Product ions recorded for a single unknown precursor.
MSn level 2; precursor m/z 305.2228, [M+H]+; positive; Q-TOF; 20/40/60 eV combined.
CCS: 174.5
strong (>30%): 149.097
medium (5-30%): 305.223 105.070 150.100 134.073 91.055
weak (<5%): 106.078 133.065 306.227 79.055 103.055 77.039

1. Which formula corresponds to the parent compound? C18H28N2O2
2. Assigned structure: C1CN(Cc2cc(C)c(OC)c(C)c2)CCC1CC(=O)NC
